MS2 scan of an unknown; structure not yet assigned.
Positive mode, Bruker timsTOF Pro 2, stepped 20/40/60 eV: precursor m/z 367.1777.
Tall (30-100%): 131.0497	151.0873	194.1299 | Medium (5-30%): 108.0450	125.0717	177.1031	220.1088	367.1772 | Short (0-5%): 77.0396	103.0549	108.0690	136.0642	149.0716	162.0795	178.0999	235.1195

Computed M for [M+H]+: 367.1777 - 1.0073 = 366.1704
Accurate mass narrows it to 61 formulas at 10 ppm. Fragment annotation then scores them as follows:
C17H23FN4O4 +0.2 ppm, 100%
C13H22N10OS +1.5 ppm, 100%
C20H22N4O3 +3.4 ppm, 100%
C15H23ClN8O +5.7 ppm, 100%
C17H26N4O3S -5.8 ppm, 100%
Tie-break: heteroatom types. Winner C20H22N4O3 (+3.4 ppm, RDBE 12); runner-up C17H23FN4O4 needs more element kinds.
How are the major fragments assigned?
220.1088 C11H14N3O2+, loss of C9H9NO
194.1299 C10H16N3O+, loss of C10H7NO2
177.1031 C10H13N2O+, loss of C10H10N2O2
151.0873 C8H11N2O+, loss of C12H12N2O2
149.0716 C8H9N2O+, loss of C12H14N2O2
131.0497 C9H7O+, loss of C11H16N4O2
125.0717 C6H9N2O+, loss of C14H14N2O2
108.0450 C6H6NO+, loss of C14H17N3O2
103.0549 C8H7+, loss of C12H16N4O3
Bond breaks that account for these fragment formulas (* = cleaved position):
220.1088 *C(=O)N1CCN(c2cc(OC)ccn2)CC1
194.1299 *N1CCN(c2cc(OC)ccn2)CC1
177.1031 *CCN(CC*)c1cc(OC)ccn1
131.0497 *Cc1cc2ccccc2o1
The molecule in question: N-[(1-benzofuran-2-yl)methyl]-4-(4-methoxypyridin-2-yl)piperazine-1-carboxamide (C20H22N4O3), SMILES COc1ccnc(N2CCN(C(=O)NCc3cc4ccccc4o3)CC2)c1.
